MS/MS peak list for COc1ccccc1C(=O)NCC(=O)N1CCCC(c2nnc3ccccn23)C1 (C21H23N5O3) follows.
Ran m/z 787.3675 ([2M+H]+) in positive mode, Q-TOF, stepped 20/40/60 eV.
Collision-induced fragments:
394.1879 (100, C21H24N5O3+), 203.1289 (96, C11H15N4+), 192.0679 (6), 164.0695 (6, C9H10NO2+)
